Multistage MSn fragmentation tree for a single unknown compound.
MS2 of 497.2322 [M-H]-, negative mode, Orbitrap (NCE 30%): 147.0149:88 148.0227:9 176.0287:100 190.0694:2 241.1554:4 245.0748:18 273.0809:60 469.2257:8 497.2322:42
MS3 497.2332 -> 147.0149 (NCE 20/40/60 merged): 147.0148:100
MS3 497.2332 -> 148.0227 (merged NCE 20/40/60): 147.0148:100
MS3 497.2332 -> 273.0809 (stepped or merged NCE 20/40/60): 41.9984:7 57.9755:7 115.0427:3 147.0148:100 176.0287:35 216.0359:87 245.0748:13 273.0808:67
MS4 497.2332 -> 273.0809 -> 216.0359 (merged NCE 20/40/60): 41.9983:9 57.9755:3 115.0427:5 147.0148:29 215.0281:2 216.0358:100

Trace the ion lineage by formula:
C25H33N6O3S- -(C12H20N2O2)-> C13H13N4OS- -(C2H5N2)-> C11H8N2OS-
What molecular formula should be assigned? C25H34N6O3S. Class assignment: Organic acids and derivatives > Carboxylic acids and derivatives > Amino acids, peptides, and analogues. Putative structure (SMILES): CNC(C)C(=O)NC(C(=O)N1CCCC1C(=O)Nc1snnc1-c1ccccc1)C1CCCCC1.
